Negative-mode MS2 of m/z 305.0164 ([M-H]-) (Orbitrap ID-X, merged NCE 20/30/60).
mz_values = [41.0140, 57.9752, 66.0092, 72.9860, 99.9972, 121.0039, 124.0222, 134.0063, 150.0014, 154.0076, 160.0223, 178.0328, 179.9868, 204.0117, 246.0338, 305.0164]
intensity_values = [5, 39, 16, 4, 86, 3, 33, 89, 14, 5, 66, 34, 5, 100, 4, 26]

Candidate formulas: C22H7Cl (+0.2 ppm), C14H8ClF5 (+0.7 ppm), C12H10N4O2S2 (-2.7 ppm), C12H13ClFO4P (+4.2 ppm); 42 CHNOPSFCl formulas within 5 ppm. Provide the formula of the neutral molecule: C12H10N4O2S2. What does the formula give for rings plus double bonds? 10. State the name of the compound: 2-(3-oxo-3,4-dihydro-2H-1,4-benzothiazin-2-yl)-N-(1,3,4-thiadiazol-2-yl)acetamide. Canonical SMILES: c1ccc2c(c1)SC(CC(=O)Nc1nncs1)C(=O)N2.
